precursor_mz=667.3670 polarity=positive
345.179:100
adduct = [2M+Na]+
formula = C17H26N2O4
precursor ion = C34H52N4NaO8+
instrument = Bruker timsTOF Pro 2
collision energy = stepped 20/40/60 eV
ccs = 279.3
